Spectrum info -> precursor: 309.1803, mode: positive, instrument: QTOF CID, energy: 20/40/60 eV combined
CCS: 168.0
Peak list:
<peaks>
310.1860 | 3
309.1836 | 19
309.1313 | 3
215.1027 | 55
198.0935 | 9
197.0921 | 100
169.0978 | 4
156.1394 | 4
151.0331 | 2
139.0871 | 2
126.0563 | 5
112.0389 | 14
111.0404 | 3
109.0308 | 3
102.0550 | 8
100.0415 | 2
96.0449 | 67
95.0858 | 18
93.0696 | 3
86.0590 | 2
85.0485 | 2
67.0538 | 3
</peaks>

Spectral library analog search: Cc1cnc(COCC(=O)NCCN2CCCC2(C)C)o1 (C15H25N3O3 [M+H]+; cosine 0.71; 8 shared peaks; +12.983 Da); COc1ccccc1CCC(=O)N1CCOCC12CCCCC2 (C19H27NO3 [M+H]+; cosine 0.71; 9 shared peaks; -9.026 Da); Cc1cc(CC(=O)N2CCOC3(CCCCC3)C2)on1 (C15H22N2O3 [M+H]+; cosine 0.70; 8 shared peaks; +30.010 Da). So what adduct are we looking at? [M+H]+. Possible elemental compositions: C11H25ClN6O2 (+0.9 ppm), C10H25N6O3P (+1.5 ppm), C16H24N2O4 (-1.9 ppm); 23 CHNOPSFCl formulas within 10 ppm. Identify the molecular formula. C16H24N2O4. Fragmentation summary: 215.1027 C9H15N2O4+, 197.0921 C9H13N2O3+, 112.0389 C5H6NO2+, 96.0449 C5H6NO+, 95.0858 C7H11+. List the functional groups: amide, morpholine. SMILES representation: Cc1cc(COCC(=O)N2CCOCC23CCCCC3)no1.
